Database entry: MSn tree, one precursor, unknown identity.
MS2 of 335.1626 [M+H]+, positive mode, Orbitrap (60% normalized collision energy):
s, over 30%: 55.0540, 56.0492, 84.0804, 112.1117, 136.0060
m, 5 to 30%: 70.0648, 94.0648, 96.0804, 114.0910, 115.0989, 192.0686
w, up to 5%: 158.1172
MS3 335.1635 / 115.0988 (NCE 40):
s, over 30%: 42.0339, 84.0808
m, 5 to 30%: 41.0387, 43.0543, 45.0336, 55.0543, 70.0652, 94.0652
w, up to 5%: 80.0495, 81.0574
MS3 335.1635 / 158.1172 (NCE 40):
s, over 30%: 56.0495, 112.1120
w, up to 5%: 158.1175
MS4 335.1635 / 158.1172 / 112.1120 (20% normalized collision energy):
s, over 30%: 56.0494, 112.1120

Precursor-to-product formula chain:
C14H27N2O5S+, minus C8H14NO4S gives C6H13NO+
C14H27N2O5S+, minus C6H11NO3S gives C8H16NO2+, minus CH2O2 gives C7H14N+
Formula	C14H26N2O5S
Smiles	CC1(C)CCN(S(=O)(=O)N2CCOC(C)(C)C2)C(C(=O)O)C1
